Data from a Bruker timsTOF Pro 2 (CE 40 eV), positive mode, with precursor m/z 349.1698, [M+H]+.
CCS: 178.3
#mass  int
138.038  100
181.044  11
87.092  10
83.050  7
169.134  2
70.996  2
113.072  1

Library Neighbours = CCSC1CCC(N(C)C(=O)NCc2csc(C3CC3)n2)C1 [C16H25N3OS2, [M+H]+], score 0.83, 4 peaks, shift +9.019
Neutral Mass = 348.1620
Candidate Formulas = C17H24N4O2S (+1.5 ppm), C9H20F4N8O2 (-5.8 ppm), C10H21FN10OS (+5.9 ppm), C19H22F2N2O2 (-6.9 ppm); 57 CHNOPSFCl formulas within 10 ppm
Formula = C17H24N4O2S
Name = N-[(2-cyclopropyl-1,3-thiazol-4-yl)methyl]-4-(2-methylcyclopropanecarbonyl)piperazine-1-carboxamide
Smiles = CC1CC1C(=O)N1CCN(C(=O)NCc2csc(C3CC3)n2)CC1
